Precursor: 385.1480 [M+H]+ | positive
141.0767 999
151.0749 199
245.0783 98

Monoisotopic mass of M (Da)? 384.1409. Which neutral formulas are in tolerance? C15H21F5N4S (0.0 ppm), C17H19F3N4O3 (-0.5 ppm), C14H26ClFN4O3S (+2.4 ppm); 62 CHNOPSFCl formulas within 5 ppm. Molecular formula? C17H19F3N4O3. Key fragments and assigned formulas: 245.0783 C12H12F3O2+; 141.0767 C5H9N4O+. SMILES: O=C(CCn1ccnn1)NC1(c2cccc(OC(F)(F)F)c2)CCOCC1. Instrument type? Orbitrap ID-X. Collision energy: 15% (normalized).
